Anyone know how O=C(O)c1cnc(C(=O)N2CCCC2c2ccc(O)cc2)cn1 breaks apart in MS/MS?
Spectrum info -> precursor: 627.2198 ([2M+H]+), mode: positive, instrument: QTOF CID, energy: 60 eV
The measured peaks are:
147.077 [100] 220.074 [72] 201.067 [70] 123.019 [63][C5H3N2O2+] 119.049 [58][C8H7O+]
